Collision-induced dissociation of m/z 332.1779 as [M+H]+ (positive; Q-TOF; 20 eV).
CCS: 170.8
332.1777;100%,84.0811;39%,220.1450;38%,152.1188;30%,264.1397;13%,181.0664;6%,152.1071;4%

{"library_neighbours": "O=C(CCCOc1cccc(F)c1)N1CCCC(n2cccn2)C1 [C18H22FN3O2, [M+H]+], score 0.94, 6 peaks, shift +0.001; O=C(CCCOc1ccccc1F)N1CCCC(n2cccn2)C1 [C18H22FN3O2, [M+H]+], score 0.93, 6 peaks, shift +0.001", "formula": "C18H22FN3O2", "smiles": "c1ccn(C2CCCN(C(=O)CCCOc3ccc(F)cc3)C2)n1"}
